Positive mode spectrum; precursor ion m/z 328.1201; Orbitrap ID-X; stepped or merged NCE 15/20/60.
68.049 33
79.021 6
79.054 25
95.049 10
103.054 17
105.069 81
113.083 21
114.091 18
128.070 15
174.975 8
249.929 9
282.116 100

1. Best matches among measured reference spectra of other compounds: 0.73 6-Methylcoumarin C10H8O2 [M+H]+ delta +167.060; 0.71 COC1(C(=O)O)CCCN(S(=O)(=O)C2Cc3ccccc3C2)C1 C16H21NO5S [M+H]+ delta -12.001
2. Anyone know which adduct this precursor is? [M+H]+
3. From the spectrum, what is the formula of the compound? C15H21NO5S
4. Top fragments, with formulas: 282.116 C14H20NO3S+, 105.069 C8H9+, 68.049 C4H6N+
5. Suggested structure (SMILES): CCc1ccccc1S(=O)(=O)NC(CC1CCOC1)C(=O)O
